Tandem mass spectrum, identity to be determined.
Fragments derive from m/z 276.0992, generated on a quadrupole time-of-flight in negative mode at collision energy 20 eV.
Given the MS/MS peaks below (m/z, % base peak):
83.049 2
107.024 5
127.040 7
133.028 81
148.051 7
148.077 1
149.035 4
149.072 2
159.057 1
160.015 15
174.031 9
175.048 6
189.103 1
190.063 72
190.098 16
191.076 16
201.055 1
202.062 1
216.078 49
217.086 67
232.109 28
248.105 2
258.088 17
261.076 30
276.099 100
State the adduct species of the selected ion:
[M-H]-
Based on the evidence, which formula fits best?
C13H15N3O4
Output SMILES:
n1oc2ncc(NC(=O)CC(C)CC(=O)O)cc2c1C
